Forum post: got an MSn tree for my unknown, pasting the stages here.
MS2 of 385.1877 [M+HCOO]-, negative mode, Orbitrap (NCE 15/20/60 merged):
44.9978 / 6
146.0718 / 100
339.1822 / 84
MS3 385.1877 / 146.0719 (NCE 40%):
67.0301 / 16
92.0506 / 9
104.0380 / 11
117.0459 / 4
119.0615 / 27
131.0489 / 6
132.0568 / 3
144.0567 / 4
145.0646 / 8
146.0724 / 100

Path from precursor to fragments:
C20H25N4O4-, minus C12H17NO4 gives C8H8N3-
1. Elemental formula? C19H24N4O2
2. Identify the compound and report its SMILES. Cc1cc(NC(=O)NC2C3CCOC3C23CCCC3)cn2ccnc12
